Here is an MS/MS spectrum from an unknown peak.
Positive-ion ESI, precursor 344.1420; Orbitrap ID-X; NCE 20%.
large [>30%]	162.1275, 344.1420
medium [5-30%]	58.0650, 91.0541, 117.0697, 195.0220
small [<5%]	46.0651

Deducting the [M+H]+ adduct from the precursor gives 344.1420 - 1.0073 = 343.1347 Da.
5 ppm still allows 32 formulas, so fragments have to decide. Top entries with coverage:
C18H21N3O2S -2.1 ppm, 100%
C16H15F2N7 -2.8 ppm, 100%
C18H18F5N -3.5 ppm, 100%
C26H17N -4.0 ppm, 100%
C11H21N9S2 -4.1 ppm, 100%
Fragment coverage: C18H21N3O2S equals C26H17N. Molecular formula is C18H21N3O2S (-2.1 ppm, RDBE 10).
Observed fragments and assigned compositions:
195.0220 C8H7N2O2S+, loss of C10H15N
162.1275 C11H16N+, loss of C7H6N2O2S
117.0697 C9H9+, loss of C9H13N3O2S
91.0541 C7H7+, loss of C11H15N3O2S; benzyl/tropylium
58.0650 C3H8N+, loss of C15H14N2O2S; dimethyliminium
Observed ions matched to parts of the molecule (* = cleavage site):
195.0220 *C(*)NS(=O)(=O)c1ccc(C#N)cc1
162.1275 *C(Cc1ccccc1)CN(C)C
117.0697 *CC(*)Cc1ccccc1
91.0541 *Cc1ccccc1
Everything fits C(c1ccccc1)C(CN(C)C)NS(=O)(=O)c1ccc(C#N)cc1, a C18H21N3O2S molecule.
